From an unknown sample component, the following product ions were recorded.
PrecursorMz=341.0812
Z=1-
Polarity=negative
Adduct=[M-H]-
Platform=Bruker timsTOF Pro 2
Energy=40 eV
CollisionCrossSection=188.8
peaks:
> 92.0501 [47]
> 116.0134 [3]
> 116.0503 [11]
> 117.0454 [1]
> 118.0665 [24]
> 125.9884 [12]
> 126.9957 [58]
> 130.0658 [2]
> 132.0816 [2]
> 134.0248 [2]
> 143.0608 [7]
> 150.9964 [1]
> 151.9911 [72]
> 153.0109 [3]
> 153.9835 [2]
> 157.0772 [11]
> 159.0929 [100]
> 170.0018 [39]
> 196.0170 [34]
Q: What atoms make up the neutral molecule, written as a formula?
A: C17H15ClN4O2
Q: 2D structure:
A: CC(NC(=O)c1ccc(O)c(Cl)c1)c1cn(-c2ccccc2)nn1
